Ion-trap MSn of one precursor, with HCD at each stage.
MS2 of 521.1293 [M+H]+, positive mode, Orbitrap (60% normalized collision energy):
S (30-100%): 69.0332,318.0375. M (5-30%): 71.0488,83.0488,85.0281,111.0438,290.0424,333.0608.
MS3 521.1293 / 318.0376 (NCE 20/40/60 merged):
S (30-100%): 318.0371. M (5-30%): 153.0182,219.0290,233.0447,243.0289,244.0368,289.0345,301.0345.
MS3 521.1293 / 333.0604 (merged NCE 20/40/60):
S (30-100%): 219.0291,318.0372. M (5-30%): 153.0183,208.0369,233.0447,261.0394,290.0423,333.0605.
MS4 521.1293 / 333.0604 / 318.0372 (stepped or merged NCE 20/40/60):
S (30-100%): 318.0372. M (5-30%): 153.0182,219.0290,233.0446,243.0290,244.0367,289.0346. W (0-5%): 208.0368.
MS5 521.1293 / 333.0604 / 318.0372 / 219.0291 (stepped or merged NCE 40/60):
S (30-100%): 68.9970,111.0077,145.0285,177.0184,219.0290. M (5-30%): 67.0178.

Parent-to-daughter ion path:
C24H25O13+, minus C9H15O5 gives C15H10O8+
C24H25O13+, minus C8H12O5 gives C16H13O8+, minus CH3 gives C15H10O8+, minus C4H3O3 gives C11H7O5+
1. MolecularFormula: C24H24O13
2. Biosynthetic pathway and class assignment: Shikimates and Phenylpropanoids; Flavonoids; Flavonols
3. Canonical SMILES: COc1c(O)cc(-c2oc3cc(O)cc(O)c3c(=O)c2OC2OC(C)C(OC(C)=O)C(O)C2O)cc1O
4. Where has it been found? Syzygium cumini
